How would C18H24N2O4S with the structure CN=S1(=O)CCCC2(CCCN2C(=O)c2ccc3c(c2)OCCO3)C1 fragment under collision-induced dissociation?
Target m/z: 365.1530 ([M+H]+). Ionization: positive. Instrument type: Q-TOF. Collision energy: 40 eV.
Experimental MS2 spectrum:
163.0398 999 C9H7O3+
244.0977 868 C14H14NO3+
286.1447 587 C17H20NO3+
217.1107 315 C13H15NO2+
217.0744 167
258.1135 124 C15H16NO3+
216.1029 104 C13H14NO2+
335.1192 44 C17H21NO4S+
149.0606 43 C9H9O2+
230.1186 41 C14H16NO2+
272.1293 35 C16H18NO3+
135.0444 33 C8H7O2+
270.1494 32 C17H20NO2+
258.1497 26 C16H20NO2+
